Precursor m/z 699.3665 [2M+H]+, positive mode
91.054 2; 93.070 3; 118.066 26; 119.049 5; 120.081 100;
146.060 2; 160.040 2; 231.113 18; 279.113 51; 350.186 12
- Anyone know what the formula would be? C21H23N3O2
- Top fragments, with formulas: 350.186 C21H24N3O2+; 279.113 C17H15N2O2+; 231.113 C13H15N2O2+; 120.081 C8H10N+; 119.049 C8H7O+; 118.066 C8H8N+; 93.070 C7H9+
- Compound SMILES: O=C(NCc1cccc(C(=O)N2CCCC2)c1)N1Cc2ccccc2C1
- Instrument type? Bruker timsTOF Pro 2
- Energy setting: 60 eV
- Collision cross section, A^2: 253.6
